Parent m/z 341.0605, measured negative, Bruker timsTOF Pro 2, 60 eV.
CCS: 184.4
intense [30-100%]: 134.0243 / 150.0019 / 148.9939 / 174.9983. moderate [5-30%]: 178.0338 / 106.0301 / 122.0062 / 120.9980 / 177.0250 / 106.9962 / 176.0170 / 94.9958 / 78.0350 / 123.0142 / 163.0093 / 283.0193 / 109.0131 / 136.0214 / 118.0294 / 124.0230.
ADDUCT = [M-H]-
FORMULA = C17H14N2O4S
NAME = N-(1,3-dioxaindan-5-yl)-4-oxo-2,3,4,5-tetrahydro-1,5-benzothiazepine-7-carboxamide
SMILES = O=C1CCSc2ccc(C(=O)Nc3ccc4c(c3)OCO4)cc2N1
